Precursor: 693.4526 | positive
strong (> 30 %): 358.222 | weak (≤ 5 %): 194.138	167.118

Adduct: [2M+Na]+
Formula: C17H29N5O2
Smiles: c1(NC(=O)N2CCC(CN3CCOCC3)C2)cnn(C(C)(C)C)c1
Name: N-(1-tert-butyl-1H-pyrazol-4-yl)-3-[(morpholin-4-yl)methyl]pyrrolidine-1-carboxamide
Instrument: Bruker timsTOF Pro 2
Collision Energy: 40 eV
Ccs: 280.2
